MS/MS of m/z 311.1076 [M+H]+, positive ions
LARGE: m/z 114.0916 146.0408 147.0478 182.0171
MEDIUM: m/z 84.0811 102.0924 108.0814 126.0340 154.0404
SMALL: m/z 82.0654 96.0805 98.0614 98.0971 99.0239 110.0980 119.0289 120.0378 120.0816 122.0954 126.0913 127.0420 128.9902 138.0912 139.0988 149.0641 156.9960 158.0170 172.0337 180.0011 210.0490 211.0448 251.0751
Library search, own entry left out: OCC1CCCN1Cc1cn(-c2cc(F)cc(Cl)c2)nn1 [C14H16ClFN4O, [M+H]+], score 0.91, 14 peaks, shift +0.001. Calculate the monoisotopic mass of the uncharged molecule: 310.0997. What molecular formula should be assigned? C14H16ClFN4O. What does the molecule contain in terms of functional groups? alcohol; tertiary amine; benzene ring; pyrrolidine; aryl fluoride; aryl chloride. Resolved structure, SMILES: C1CC(CO)N(Cc2cn(-c3ccc(F)c(Cl)c3)nn2)C1. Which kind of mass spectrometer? Bruker timsTOF Pro 2. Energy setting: 40 eV. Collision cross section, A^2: 174.1.
